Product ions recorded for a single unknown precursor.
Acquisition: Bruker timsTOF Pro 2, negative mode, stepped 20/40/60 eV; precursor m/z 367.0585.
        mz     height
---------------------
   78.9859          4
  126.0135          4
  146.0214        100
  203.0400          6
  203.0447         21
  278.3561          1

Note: [M+HCOO]- assumed; M = 367.0585 - 44.9982 = 322.0603 Da.
Mass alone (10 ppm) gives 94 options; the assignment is C12H13F3N2O3S, error +1.2 ppm, RDBE 6.
Fragment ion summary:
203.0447 C8H6F3N2O-, loss of C5H8O4S
146.0214 C6H3F3N-, loss of C7H11NO5S
78.9859 CH3O2S-, loss of C12H11F3N2O3
Taken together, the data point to CN(C(=O)c1ccncc1C(F)(F)F)C1CCS(=O)(=O)C1 (C12H13F3N2O3S).
